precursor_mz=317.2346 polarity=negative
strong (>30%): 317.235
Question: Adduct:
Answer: [M-H]-
Question: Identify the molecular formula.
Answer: C18H30N4O
Question: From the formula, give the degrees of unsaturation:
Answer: 6
Question: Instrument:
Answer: Orbitrap ID-X
Question: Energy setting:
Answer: 20% (normalized)
